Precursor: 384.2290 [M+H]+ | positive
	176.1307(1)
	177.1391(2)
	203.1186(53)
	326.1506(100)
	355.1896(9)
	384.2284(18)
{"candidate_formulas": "C22H29N3O3 (+2.2 ppm), C17H38ClN3S2 (+5.6 ppm), C19H31ClFN5 (-9.1 ppm); 48 CHNOPSFCl formulas within 10 ppm", "formula": "C22H29N3O3", "fragments": "355.1896 C20H25N3O3+, 326.1506 C18H20N3O3+, 203.1186 C12H15N2O+", "groups": "amide; benzene ring; pyridine", "smiles": "CCOc1ccc(OCC)c(NC(=O)c2ccc(N3CCCCCC3)nc2)c1", "instrument": "Bruker timsTOF Pro 2", "collision_energy": "40 eV", "ccs": "206.9"}
